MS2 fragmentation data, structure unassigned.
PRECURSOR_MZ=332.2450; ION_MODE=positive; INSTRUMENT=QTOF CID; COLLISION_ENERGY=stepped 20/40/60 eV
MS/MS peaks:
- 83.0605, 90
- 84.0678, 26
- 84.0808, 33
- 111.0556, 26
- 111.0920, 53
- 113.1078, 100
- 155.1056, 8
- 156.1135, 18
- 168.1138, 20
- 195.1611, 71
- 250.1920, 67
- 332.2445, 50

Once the [M+H]+ adduct is accounted for, M = 332.2450 - 1.0073 = 331.2377 Da.
We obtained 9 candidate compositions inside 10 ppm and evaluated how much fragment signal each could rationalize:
C18H29N5O +1.5 ppm, 95%
C15H30FN5O2 -1.9 ppm, 82%
C15H33N5OS -8.6 ppm, 82%
The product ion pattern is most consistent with C18H29N5O (mass error +1.5 ppm, RDBE 7).
Main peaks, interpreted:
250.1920 C14H24N3O+, loss of C4H6N2
195.1611 C10H19N4+, loss of C8H11NO
113.1078 C6H13N2+, loss of C12H17N3O
111.0920 C6H11N2+, loss of C12H19N3O
111.0556 C5H7N2O+, loss of C13H23N3
84.0808 C5H10N+, loss of C13H20N4O
83.0605 C4H7N2+, loss of C14H23N3O
Rough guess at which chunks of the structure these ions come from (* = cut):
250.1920 *C1CN(C(=O)NCCC2=CCCC2)CCN1CC
195.1611 *N1CCN(CC)C(c2nccn2C)C1
113.1078 *C1CN(*)CCN1CC
111.0920 *C1CN(*)CCN1CC
Structure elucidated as C1CC=C(CCNC(=O)N2CCN(CC)C(c3nccn3C)C2)C1; its formula is C18H29N5O.
